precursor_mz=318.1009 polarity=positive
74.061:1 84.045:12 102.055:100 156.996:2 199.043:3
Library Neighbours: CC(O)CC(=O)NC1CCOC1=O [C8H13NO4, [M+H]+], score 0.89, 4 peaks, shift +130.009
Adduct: [M+H]+
Formula: C13H19NO6S
Fragments: 199.043 C9H11O3S+; 102.055 C4H8NO2+; 84.045 C4H6NO+
Smiles: CC(C)Oc1ccc(S(=O)(=O)NC(C(=O)O)C(C)O)cc1
Instrument: Bruker timsTOF Pro 2
Collision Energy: 20 eV
Ccs: 179.2
